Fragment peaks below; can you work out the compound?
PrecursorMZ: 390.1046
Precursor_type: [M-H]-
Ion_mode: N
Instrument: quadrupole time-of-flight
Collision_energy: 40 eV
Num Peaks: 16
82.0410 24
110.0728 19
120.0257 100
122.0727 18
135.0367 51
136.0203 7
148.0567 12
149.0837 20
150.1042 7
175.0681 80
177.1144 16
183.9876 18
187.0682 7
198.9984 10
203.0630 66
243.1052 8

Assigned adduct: [M-H]-. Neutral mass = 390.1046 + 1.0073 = 391.1119 Da.
139 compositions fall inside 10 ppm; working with C17H18FN5O3S (+1.1 ppm; RDBE 11).
Product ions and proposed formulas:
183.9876 C7H3FNO2S-, loss of C10H14N4O
149.0837 C7H9N4-, loss of C10H8FNO3S
120.0257 C7H3FN-, loss of C10H14N4O3S
110.0728 C5H8N3-, loss of C12H9FN2O3S
82.0410 C3H4N3-, loss of C14H13FN2O3S
Q: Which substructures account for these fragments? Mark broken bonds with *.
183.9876 *S(=O)(=O)c1cccc(F)c1C#N
120.0257 *c1cccc(F)c1C#N
110.0728 *N(*)c1ccnn1CC
Final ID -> CCn1nccc1N1CCCC(NS(=O)(=O)c2cccc(F)c2C#N)C1=O | C17H18FN5O3S
The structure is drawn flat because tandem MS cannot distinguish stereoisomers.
